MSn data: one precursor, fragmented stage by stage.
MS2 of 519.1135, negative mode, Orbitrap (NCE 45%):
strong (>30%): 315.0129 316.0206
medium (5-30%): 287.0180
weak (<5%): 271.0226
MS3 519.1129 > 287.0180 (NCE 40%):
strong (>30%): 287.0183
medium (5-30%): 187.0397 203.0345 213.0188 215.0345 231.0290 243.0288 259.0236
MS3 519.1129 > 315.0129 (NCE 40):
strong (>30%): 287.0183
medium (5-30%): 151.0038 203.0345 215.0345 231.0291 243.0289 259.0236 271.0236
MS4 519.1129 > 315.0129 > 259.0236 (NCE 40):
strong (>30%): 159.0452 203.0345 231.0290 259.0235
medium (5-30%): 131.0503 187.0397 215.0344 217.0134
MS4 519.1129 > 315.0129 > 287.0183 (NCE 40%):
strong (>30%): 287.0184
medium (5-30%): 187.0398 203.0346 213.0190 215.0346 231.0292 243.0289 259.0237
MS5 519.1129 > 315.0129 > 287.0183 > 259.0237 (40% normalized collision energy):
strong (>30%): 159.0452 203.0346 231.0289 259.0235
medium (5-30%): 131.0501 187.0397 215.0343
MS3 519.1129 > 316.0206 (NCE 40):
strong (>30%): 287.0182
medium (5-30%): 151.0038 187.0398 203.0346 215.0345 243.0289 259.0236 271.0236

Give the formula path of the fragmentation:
C24H23O13- -(C10H16O6)-> C14H7O7-
C24H23O13- -(C9H16O5)-> C15H7O8- -(C2O2)-> C13H7O6-
C24H23O13- -(C9H16O5)-> C15H7O8- -(CO)-> C14H7O7- -(CO)-> C13H7O6-
C24H23O13- -(C9H15O5)-> C15H8O8-
Adduct	[M-H]-
Formula	C24H24O13
Class	Flavonoids / Flavonoid glycosides
Np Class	Shikimates and Phenylpropanoids; Flavonoids; Flavonols
Smiles	COc1c(O)cc(-c2oc3cc(O)cc(O)c3c(=O)c2OC2OC(C)C(OC(C)=O)C(O)C2O)cc1O
Reported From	Syzygium cumini
